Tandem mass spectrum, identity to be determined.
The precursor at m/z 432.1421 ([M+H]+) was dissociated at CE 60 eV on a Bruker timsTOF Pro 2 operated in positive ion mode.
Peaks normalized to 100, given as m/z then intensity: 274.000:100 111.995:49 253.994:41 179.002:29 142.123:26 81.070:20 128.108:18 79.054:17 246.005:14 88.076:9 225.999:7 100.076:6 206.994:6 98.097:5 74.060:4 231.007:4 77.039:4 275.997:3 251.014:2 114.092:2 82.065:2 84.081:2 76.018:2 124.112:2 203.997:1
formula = C18H21ClF3N5O2
smiles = O=C(NCC1CCCCN1CCO)c1cnn(-c2ncccc2Cl)c1C(F)(F)F
